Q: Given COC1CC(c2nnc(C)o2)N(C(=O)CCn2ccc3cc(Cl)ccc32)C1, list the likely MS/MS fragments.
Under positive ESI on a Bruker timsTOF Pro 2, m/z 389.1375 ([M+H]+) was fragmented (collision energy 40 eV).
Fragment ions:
High (over 30%): 100.076, 164.027
Mid (5 to 30%): 68.051, 190.042, 206.037
Low (up to 5%): 85.040, 196.108, 273.079, 305.106
CCS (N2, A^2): 178.9
